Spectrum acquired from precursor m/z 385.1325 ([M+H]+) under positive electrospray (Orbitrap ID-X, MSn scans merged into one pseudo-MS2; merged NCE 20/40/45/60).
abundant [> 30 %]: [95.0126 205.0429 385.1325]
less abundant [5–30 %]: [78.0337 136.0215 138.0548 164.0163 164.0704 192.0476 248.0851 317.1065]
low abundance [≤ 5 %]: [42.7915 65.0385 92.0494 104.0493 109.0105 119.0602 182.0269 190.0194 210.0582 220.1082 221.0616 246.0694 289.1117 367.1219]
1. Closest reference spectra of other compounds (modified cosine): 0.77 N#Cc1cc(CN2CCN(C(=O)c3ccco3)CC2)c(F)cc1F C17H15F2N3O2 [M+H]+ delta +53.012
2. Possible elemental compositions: C19H20N4O3S (-1.0 ppm), C20H26Cl2O3 (-1.8 ppm), C12H25F4N2O3PS (-1.9 ppm), C9H21ClF4N8S (+4.6 ppm); 64 CHNOPSFCl formulas within 5 ppm
3. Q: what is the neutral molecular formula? C19H20N4O3S
4. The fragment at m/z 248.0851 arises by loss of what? C7H7NO2
5. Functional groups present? amide; piperazine; furan; thiophene; pyrimidine
6. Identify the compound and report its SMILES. c1ccoc1C(=O)N1CCN(c2nc3sc4c(c3c(=O)n2C)CCC4)CC1
